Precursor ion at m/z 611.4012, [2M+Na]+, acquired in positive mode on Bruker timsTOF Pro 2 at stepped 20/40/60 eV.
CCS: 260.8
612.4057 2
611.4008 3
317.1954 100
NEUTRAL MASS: 294.2056
FORMULA: C15H26N4O2
FRAGMENTS: 317.1954 C15H26N4NaO2+
